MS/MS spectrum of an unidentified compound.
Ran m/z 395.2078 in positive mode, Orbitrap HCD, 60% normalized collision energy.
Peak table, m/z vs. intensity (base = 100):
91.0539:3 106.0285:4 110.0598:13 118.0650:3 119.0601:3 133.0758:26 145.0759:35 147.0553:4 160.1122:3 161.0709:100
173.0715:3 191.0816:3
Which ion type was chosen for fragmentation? [M+H]+
Annotation, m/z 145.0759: C9H9N2+
What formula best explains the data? C22H26N4O3
Double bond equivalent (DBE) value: 12
Detected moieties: amide; lactam; benzene ring; pyridine; morpholine
What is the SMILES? Cc1ccc(N2CCCC(NC(=O)c3cccnc3N3CCOCC3)C2=O)cc1
